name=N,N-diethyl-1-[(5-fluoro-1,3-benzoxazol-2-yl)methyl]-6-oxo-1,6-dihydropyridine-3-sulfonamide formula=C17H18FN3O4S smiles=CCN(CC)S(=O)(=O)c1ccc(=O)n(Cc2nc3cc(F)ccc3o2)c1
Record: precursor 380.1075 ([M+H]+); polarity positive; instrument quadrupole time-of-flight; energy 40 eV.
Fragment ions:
95.0299=3
122.0405=8 [C7H5FN+]
150.0355=100 [C8H5FNO+]
215.0620=5 [C12H8FN2O+]
243.0573=3 [C13H8FN2O2+]
